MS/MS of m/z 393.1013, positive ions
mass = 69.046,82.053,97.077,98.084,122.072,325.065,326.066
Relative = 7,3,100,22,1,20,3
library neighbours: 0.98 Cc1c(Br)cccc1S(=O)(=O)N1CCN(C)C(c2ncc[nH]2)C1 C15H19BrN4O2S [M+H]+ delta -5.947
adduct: [M+H]+
formula: C15H16F4N4O2S
rdbe: 8
smiles: CN1CCN(S(=O)(=O)c2ccc(F)cc2C(F)(F)F)CC1c1ncc[nH]1
instrument: Bruker timsTOF Pro 2
collision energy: 40 eV
ccs: 173.5
